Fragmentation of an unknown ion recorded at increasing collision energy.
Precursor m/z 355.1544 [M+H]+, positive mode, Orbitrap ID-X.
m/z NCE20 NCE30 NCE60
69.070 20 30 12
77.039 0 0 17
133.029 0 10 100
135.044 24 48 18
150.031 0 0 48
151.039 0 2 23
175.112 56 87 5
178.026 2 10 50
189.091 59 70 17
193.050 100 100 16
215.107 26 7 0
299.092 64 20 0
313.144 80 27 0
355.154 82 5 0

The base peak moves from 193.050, C10H9O4+, at the lowest energy to 133.029, C8H5O2+, at the highest.
{"fragments": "313.144 C19H21O4+; 299.092 C17H15O5+; 215.107 C14H15O2+; 193.050 C10H9O4+; 189.091 C12H13O2+; 178.026 C9H6O4+; 175.112 C12H15O+; 151.039 C8H7O3+", "formula": "C21H22O5", "class": "Linear 1,3-diarylpropanoids / Chalcones and dihydrochalcones", "smiles": "COc1c(C=CC(=O)c2ccc(O)c(CC=C(C)C)c2)ccc(O)c1O", "name": "Licochalcone D", "main_family": "Fabaceae"}
